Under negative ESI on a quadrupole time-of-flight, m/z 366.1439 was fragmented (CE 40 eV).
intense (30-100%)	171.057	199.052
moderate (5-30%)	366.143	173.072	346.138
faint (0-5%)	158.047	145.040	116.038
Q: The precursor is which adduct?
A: [M-H]-
Q: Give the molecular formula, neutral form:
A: C18H20F3N3O2
Q: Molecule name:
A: 3-(4-oxo-3,4-dihydroquinazolin-2-yl)-N-[3-(trifluoromethyl)cyclohexyl]propanamide
Q: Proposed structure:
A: O=C(CCc1nc2ccccc2c(=O)[nH]1)NC1CCCC(C(F)(F)F)C1
